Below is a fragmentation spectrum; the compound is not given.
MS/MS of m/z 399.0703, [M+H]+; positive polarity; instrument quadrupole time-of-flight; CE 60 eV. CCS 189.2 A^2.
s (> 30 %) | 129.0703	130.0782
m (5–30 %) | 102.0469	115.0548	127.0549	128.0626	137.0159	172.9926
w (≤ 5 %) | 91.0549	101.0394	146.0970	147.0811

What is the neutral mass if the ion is [M+H]+? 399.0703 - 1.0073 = 398.0630 Da.
242 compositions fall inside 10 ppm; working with C18H20Cl2N2O2S (+1.9 ppm; RDBE 9).
Which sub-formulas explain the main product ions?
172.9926 C8H7Cl2+, loss of C10H14N2O2S
137.0159 C8H6Cl+, loss of C10H15ClN2O2S
130.0782 C10H10+, loss of C8H11Cl2N2O2S
129.0703 C10H9+, loss of C8H12Cl2N2O2S
128.0626 C10H8+, loss of C8H13Cl2N2O2S
127.0549 C10H7+, loss of C8H14Cl2N2O2S
115.0548 C9H7+, loss of C9H14Cl2N2O2S
Portions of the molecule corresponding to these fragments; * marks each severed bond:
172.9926 *CCc1cc(Cl)cc(Cl)c1
130.0782 *c1ccc2c(c1)C(*)CCC2
129.0703 *c1ccc2c(c1)C(*)CCC2
128.0626 *c1ccc2c(c1)C(*)CCC2
Compound: 8-{[2-(3,5-dichlorophenyl)ethyl]amino}-5,6,7,8-tetrahydronaphthalene-2-sulfonamide. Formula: C18H20Cl2N2O2S. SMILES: NS(=O)(=O)c1ccc2c(c1)C(NCCc1cc(Cl)cc(Cl)c1)CCC2.
